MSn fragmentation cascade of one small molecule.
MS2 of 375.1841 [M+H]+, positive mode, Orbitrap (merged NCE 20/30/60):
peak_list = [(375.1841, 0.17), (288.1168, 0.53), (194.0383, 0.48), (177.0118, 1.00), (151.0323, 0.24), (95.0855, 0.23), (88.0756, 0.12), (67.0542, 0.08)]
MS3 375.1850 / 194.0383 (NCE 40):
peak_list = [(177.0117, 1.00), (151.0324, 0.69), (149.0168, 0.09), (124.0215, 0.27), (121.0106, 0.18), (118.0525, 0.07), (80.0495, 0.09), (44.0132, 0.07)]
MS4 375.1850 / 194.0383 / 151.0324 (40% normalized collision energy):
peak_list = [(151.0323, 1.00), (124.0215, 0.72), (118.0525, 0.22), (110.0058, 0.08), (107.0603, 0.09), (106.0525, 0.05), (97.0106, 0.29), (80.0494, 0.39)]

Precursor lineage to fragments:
C19H27N4O2S+, minus C11H19NO gives C8H8N3OS+, minus CHNO gives C7H7N2S+
Q: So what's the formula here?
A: C19H26N4O2S
Q: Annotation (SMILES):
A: CC(NC(=O)c1ccc(-c2ccn[nH]2)s1)C1(N2CCOCC2)CCCC1
